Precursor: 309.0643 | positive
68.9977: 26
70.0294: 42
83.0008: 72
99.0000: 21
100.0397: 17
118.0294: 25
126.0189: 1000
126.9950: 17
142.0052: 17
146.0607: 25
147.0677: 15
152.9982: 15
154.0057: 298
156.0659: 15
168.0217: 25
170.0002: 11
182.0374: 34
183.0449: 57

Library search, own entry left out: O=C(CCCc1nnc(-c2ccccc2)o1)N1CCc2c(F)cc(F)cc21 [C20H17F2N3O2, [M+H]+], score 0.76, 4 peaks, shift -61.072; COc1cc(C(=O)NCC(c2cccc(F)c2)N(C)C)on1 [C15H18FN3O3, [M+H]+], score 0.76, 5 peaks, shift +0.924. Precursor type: [M+H]+. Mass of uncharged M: 308.0564. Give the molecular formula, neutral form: C14H13ClN2O4. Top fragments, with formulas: 154.0057 C7H5ClNO+; 126.0189 C5H4NO3+; 70.0294 C3H4NO+. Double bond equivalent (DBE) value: 9. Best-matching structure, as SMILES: COc1cc(C(=O)N2CC(C)Oc3c(Cl)cccc32)on1. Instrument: Bruker timsTOF Pro 2. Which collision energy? 40 eV. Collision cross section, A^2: 167.2.
